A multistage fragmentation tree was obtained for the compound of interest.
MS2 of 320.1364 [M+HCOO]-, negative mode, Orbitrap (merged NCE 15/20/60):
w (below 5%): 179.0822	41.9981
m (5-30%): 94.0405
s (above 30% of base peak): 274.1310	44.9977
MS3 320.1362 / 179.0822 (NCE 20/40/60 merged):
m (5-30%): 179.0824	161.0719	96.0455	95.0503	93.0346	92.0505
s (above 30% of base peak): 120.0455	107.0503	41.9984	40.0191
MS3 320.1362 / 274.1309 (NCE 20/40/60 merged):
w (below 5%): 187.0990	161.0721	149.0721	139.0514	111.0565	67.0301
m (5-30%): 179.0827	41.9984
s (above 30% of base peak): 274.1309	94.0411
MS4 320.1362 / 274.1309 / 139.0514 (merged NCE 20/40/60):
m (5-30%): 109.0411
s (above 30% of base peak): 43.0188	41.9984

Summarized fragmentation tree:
C14H18N5O4-, minus C5H7N3O2 gives C9H11N2O2-
C14H18N5O4-, minus CH2O2 gives C13H16N5O2-, minus C7H9N3 gives C6H7N2O2-
{"formula": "C13H17N5O2", "smiles": "Cc1noc(C2CC(O)C(CNc3cnccn3)C2)n1"}
